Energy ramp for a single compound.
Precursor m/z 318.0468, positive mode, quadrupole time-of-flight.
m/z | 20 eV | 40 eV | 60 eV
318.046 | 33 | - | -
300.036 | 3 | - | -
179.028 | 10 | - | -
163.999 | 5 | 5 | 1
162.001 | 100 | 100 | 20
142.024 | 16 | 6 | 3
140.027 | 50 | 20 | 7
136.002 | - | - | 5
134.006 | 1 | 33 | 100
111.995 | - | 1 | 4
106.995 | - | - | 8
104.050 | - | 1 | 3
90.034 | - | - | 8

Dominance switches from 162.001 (C8H4NOS+) to 134.006 (C7H4NS+) across the collision energy range.
Fragmented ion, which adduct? [M+H]+. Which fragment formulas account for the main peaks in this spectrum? 179.028 C8H7N2OS+, 162.001 C8H4NOS+, 140.027 C7H7ClN+, 134.006 C7H4NS+. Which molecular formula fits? C15H12ClN3OS. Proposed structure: CC(NC(=O)c1ccc2ncsc2c1)c1ccc(Cl)cn1.
